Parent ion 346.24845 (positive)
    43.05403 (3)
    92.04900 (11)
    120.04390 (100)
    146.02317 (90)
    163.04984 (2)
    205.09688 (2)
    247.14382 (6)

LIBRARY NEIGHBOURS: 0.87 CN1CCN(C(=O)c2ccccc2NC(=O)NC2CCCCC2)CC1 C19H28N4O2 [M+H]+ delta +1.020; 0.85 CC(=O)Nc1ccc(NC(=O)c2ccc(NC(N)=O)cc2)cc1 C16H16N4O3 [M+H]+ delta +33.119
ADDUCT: [M+H]+
NEUTRAL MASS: 345.2416
FORMULA: C20H31N3O2
PRECURSOR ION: C20H32N3O2+
FRAGMENTS: 247.14382 C14H19N2O2+; 146.02317 C8H4NO2+; 120.04390 C7H6NO+; 92.04900 C6H6N+
RDBE: 7
NAME: 4-{[(cyclohexylamino)carbonyl]amino}-N,N-dipropylbenzamide
SMILES: CCCN(CCC)C(=O)c1ccc(NC(=O)NC2CCCCC2)cc1
INSTRUMENT: Orbitrap ID-X
COLLISION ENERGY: NCE 60%
